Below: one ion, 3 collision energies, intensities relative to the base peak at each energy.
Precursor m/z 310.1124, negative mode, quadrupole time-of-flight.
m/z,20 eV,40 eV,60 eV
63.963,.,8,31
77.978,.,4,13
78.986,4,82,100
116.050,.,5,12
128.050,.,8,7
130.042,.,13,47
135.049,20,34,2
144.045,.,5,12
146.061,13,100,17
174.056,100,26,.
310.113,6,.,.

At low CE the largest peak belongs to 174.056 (C10H8NO2-); by high CE, 78.986 (CH3O2S-) is largest.
adduct: [M-H]-
fragments: 174.056 C10H8NO2-; 146.061 C9H8NO-; 144.045 C9H6NO-; 135.049 C5H11O2S-; 130.042 C9H6O-; 116.050 C8H6N-; 78.986 CH3O2S-; 77.978 CH2O2S-
formula: C15H21NO4S
smiles: CC(C)(C)S(=O)(=O)CC(=O)NC1c2ccccc2CC1O
